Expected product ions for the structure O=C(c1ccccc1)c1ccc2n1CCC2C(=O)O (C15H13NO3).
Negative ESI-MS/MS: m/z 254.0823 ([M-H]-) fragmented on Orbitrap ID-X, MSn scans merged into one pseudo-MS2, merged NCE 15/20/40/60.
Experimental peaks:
m/z,relative abundance
210.092,999
208.076,208
192.082,20
182.097,30
132.045,26
